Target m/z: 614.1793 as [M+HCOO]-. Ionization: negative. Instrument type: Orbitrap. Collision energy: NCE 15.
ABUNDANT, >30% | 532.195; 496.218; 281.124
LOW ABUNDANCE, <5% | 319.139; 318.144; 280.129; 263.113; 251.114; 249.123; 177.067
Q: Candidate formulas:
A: C34H26F3NO4 (-0.5 ppm), C25H33Cl2N5O6 (+0.5 ppm), C21H38Cl2FNO11 (+0.9 ppm), C18H29ClF5N7O6 (+4.0 ppm); 282 CHNOPSFCl formulas within 5 ppm
Q: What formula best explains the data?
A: C25H33Cl2N5O6
Q: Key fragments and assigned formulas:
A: 532.195 C25H31ClN5O6-; 496.218 C25H30N5O6-
Q: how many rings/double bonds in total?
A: 11
Q: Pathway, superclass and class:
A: Amino acids and Peptides; Oligopeptides; Cyclic peptides
Q: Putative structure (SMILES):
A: CCC1NC(=O)C2C(Cl)C(Cl)CN2C(=O)C(CC)NC(=O)CC(c2ccccc2)NC(=O)C(CO)NC1=O
Q: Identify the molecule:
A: actinc
Q: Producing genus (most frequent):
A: Aster
